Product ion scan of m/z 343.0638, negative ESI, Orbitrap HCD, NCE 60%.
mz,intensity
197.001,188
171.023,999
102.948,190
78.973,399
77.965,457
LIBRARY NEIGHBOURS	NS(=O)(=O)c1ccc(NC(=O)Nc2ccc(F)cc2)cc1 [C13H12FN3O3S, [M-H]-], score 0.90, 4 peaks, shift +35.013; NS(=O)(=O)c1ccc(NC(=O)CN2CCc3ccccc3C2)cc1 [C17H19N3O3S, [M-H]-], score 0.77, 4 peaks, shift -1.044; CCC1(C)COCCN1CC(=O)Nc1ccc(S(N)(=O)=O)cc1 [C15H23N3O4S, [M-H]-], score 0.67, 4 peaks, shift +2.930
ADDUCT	[M+Cl]-
FORMULA	C13H16N4O3S
FRAGMENTS	78.973 HNO2S-; 77.965 NO2S-
RDBE	8
SMILES	n1cc(C(=O)Nc2ccc(S(N)(=O)=O)cc2)c(C)n1CC
NAME	1-ethyl-5-methyl-N-(4-sulfamoylphenyl)-1H-pyrazole-4-carboxamide
